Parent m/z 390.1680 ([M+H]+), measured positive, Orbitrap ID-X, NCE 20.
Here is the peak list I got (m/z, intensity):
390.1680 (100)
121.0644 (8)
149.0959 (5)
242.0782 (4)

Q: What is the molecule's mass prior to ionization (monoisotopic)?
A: 389.1600
Q: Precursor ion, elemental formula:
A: C20H20N7O2+
Q: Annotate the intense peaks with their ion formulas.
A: 242.0782 C10H8N7O+; 149.0959 C10H13O+; 121.0644 C8H9O+
Q: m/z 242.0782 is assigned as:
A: C10H8N7O+
Q: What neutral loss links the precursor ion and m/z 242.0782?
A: C10H12O
Q: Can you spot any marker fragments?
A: 121.0644 = methoxybenzyl
Q: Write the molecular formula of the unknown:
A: C20H19N7O2
Q: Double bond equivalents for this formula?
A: 15
Q: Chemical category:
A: Triazolopyrimidines
Q: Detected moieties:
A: methoxy, aniline nitrogen, benzene ring, furan, pyrazole, pyrimidine
Q: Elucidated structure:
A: COc1ccc(CCCn2ncc3c2nc(N)n2nc(-c4ccco4)nc32)cc1
